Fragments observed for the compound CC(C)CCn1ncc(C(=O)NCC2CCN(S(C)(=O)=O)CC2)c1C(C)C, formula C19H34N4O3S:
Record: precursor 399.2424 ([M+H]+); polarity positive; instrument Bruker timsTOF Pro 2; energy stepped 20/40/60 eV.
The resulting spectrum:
{119.061;4% <C7H7N2+> / 137.071;30% <C7H9N2O+> / 181.170;8% <C11H21N2+> / 207.150;100% <C12H19N2O+> / 399.244;42% <C19H35N4O3S+>}
CCS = 198.1
